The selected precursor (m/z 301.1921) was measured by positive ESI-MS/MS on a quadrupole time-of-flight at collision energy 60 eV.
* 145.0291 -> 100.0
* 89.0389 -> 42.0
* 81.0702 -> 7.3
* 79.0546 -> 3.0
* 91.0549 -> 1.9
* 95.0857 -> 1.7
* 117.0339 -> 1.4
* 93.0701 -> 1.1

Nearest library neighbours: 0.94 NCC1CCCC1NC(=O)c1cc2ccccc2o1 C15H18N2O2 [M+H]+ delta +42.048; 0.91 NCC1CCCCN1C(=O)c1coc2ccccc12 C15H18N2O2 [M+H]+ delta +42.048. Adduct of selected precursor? [M+H]+. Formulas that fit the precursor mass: C9H26FN6O2P (+3.1 ppm), C18H24N2O2 (+3.5 ppm), C13H24F4N2O (+7.8 ppm); 19 CHNOPSFCl formulas within 10 ppm. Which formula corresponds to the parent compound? C18H24N2O2. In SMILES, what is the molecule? CC1(C)CC(NC(=O)c2cc3ccccc3o2)CC(C)(C)N1. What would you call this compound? N-(2,2,6,6-tetramethylpiperidin-4-yl)-1-benzofuran-2-carboxamide.
